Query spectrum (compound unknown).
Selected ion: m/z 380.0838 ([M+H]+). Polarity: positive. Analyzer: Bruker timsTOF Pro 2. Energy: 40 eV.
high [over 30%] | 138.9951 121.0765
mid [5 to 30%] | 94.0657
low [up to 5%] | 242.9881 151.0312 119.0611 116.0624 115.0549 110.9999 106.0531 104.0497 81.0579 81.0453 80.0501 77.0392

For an [M+H]+ ion, the uncharged species has mass 380.0838 - 1.0073 = 379.0765 Da.
Of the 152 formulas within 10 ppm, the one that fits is C17H18ClN3O3S (+2.1 ppm, RDBE 10).
With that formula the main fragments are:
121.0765 C7H9N2+, loss of C10H10ClNO3S
94.0657 C6H8N+, loss of C11H11ClN2O3S
Q: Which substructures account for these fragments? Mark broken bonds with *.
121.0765 *C1CCc2[nH]ncc2C1
Note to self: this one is O=C(NC1CCc2[nH]ncc2C1)C1(S(=O)(=O)c2ccc(Cl)cc2)CC1, C17H18ClN3O3S.
